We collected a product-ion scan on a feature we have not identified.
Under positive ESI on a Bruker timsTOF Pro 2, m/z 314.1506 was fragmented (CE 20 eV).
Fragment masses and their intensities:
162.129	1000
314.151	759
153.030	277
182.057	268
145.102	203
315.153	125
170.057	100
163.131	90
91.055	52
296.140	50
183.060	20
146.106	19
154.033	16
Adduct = [M+H]+
Formula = C17H19N3O3
Name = 5-(2-benzylpyrrolidine-1-carbonyl)-3-methyl-1,2,3,4-tetrahydropyrimidine-2,4-dione
Smiles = Cn1c(=O)[nH]cc(C(=O)N2CCCC2Cc2ccccc2)c1=O
